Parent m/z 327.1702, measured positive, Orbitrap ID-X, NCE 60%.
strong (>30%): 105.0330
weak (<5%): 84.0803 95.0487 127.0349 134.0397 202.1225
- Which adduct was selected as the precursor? [M+H]+
- What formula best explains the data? C19H22N2O3
- What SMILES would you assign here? COc1cccc(OCC2CCCN(C(=O)c3ccccc3)C2)n1
